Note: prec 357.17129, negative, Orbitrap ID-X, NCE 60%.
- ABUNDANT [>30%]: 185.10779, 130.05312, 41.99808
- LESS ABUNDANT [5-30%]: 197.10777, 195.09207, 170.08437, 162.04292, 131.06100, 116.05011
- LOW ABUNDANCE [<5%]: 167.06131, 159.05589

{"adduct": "[M-H]-", "candidate_formulas": "C14H32ClN2O4P (-0.7 ppm), C22H30S2 (-0.9 ppm), C15H32Cl2N2O3 (-1.2 ppm), C22H22N4O (-2.2 ppm), C11H27FN6O4S (-3.6 ppm); 28 CHNOPSFCl formulas within 5 ppm", "formula": "C22H22N4O", "diagnostic_ions": "41.99808 = cyanate", "groups": "amide; nitrile; benzene ring; piperidine; imidazole", "smiles": "c12ccccc1[nH]c(CC1CCN(C(=O)c3ccc(C#N)cc3C)CC1)n2"}
